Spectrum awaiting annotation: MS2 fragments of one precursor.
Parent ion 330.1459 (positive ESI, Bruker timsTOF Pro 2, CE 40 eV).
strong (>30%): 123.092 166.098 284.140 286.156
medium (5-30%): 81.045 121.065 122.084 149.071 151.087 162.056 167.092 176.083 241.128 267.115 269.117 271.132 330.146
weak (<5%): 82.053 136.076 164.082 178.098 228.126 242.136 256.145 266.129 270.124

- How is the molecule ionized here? [M+H]+
- Neutral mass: 329.1376
- Determine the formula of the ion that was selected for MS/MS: C17H20N3O4+
- For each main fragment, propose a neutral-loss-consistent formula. 286.156 C16H20N3O2+, 284.140 C16H18N3O2+, 166.098 C8H12N3O+, 123.092 C7H11N2+, 122.084 C7H10N2+
- Which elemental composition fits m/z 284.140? C16H18N3O2+
- Which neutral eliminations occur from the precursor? CO2 (carbon dioxide) to 286.156, CH2O2 (formic acid (or H2O + CO)) to 284.140
- Formula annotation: C17H19N3O4
- Ring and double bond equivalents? 10
- Which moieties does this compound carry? carboxylic acid, amide, methoxy, benzene ring, imidazole
- In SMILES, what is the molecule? COc1cccc(C(NC(=O)c2cnc3n2CCCC3)C(=O)O)c1
